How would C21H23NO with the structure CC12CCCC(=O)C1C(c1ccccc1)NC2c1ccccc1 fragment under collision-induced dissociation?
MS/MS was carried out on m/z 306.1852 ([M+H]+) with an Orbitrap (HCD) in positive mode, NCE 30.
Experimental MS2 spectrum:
79.054:37 | 91.054:153 | 95.085:21 | 97.064:193 | 105.033:124 | 105.069:307 | 106.064:999 | 129.069:21 | 141.069:40 | 143.085:36 | 155.085:31 | 183.117:265 | 185.132:33 | 196.112:39 | 201.127:396 | 288.176:100 | 306.185:68
